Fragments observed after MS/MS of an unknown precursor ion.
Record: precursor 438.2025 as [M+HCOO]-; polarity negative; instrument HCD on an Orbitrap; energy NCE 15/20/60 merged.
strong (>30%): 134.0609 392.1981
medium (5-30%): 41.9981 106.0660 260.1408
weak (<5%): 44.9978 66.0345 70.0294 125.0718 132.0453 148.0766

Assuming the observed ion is [M+HCOO]-, M is 438.2025 - 44.9982 = 393.2043 Da.
Entry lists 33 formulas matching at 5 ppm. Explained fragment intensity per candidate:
C21H29F2N3S -1.9 ppm, 100%
C23H27N3O3 -2.4 ppm, 100%
C14H29FN7O3P -2.7 ppm, 100%
C16H27N9OS -4.1 ppm, 100%
C18H30F3N3OS -4.8 ppm, 100%
Candidate C23H27N3O3 preferred (-2.4 ppm, RDBE 12); candidates such as C21H29F2N3S achieve the same coverage only with more heteroatom kinds.
Product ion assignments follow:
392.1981 C23H26N3O3-, loss of formic acid from the adduct (CH2O2)
260.1408 C14H18N3O2-, loss of C10H10O3
134.0609 C8H8NO-, loss of C16H20N2O4
106.0660 C7H8N-, loss of C17H20N2O5
41.9981 CNO-, loss of C23H28N2O4; cyanate
Matched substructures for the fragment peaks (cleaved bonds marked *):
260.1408 *N1CCC(NC(=O)c2cc(C3CC3)[nH]c(=O)c2)CC1
134.0609 *c1cc(C2CC2)[nH]c(=O)c1
Formula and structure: C23H27N3O3; O=C(NC1CCN(C(=O)CCc2ccccc2)CC1)c1cc(C2CC2)[nH]c(=O)c1
